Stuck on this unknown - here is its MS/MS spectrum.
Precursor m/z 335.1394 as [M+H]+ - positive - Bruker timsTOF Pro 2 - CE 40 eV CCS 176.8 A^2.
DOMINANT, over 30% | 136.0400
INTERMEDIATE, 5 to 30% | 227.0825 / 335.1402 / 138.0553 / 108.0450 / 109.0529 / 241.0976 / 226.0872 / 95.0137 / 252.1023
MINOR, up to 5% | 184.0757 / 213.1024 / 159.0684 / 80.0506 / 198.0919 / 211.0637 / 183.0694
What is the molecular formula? C20H18N2O3
Present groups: amide; benzene ring; pyridine
Canonical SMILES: CN(C(=O)c1ccc(=O)n(C)c1)c1ccccc1Oc1ccccc1
